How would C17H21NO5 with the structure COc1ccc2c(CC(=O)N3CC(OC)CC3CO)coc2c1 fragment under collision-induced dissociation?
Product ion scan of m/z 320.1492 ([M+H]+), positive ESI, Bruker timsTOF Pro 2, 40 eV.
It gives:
[189.0557 3 (C11H9O3+); 161.0607 100 (C10H9O2+); 133.0655 9 (C9H9O+); 132.1029 22 (C6H14NO2+); 114.0922 6 (C6H12NO+); 100.0763 19 (C5H10NO+); 100.0400 7 (C4H6NO2+); 82.0655 12 (C5H8N+)]
Collision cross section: 174.3
